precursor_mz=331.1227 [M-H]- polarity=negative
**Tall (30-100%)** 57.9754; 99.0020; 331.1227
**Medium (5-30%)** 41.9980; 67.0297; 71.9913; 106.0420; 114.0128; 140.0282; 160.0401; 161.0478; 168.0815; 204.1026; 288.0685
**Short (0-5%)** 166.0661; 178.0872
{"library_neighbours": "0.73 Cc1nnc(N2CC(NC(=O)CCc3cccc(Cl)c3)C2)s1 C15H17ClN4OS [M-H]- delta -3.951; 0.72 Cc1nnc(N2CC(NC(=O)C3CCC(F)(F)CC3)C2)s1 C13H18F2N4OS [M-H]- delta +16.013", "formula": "C16H20N4O2S", "precursor_ion": "C16H19N4O2S-", "smiles": "c1cc(C(=O)NC2CN(c3nnc(C)s3)C2)ccc1OC(C)C", "instrument": "Orbitrap ID-X, MSn scans merged into one pseudo-MS2", "collision_energy": "stepped or merged NCE 20/40/45/60"}
